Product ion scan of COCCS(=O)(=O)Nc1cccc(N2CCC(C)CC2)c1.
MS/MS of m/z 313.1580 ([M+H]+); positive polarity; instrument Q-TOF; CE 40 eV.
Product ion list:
[93.058,2]|[94.065,2]|[120.069,11]|[121.076,6]|[133.077,2]|[134.097,3]|[147.093,3]|[189.139,4]|[190.147,100]|[313.158,3]
Collision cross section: 177.4
